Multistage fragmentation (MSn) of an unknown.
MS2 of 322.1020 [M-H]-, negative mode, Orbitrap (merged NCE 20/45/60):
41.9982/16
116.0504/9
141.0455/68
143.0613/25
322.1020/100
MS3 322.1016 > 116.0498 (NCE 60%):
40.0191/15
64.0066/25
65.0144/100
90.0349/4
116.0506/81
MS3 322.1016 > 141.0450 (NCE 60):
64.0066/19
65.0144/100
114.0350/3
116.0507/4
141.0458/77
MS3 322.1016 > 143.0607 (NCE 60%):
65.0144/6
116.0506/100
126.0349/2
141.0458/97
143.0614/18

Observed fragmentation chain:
C18H16N3OS- -(C10H10N2OS)-> C8H6N-
C18H16N3OS- -(C9H11NOS)-> C9H5N2-
C18H16N3OS- -(C9H9NOS)-> C9H7N2-
1. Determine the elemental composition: C18H17N3OS
2. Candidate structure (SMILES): c1(C=NNC(=O)c2csc3c2CCCC3)c[nH]c2ccccc12
3. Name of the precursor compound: N'-(1H-indol-3-ylmethylene)-4,5,6,7-tetrahydro-1-benzothiophene-3-carbohydrazide
